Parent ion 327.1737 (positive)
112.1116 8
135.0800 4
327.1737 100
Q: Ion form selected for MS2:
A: [M+H]+
Q: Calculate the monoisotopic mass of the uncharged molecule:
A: 326.1664
Q: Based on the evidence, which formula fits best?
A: C16H26N2O3S
Q: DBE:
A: 5
Q: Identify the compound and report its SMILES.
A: C1CN(C)CCC1CNS(=O)(=O)CCc1ccc(OC)cc1
Q: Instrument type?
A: Orbitrap ID-X
Q: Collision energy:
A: NCE 20%
